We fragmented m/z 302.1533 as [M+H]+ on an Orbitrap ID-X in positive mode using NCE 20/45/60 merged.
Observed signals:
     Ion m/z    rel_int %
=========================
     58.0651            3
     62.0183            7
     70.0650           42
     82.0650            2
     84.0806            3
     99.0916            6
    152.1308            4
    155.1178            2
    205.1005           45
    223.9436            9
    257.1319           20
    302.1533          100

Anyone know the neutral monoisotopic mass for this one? 301.1460. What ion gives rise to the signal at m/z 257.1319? C12H21N2O2S+. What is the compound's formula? C13H23N3O3S. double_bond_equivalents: 4. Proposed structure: O=C1NCCCC1N1CCCN(S(=O)(=O)C2CC2)CC1.
